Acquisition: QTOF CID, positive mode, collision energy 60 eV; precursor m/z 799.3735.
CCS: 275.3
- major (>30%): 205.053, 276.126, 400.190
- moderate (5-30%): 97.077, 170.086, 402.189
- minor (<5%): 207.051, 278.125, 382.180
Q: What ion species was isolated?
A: [2M+H]+
Q: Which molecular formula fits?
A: C21H26ClN5O
Q: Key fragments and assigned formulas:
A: 400.190 C21H27ClN5O+, 276.126 C15H19ClN3+, 205.053 C11H10ClN2+, 97.077 C5H9N2+
Q: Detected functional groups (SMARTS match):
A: amide; primary amine; nitrile; benzene ring; pyrazole; aryl chloride
Q: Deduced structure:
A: CC1(C)Cc2c(cnn2-c2ccccc2Cl)CN(C(=O)C(N)CCCC#N)C1
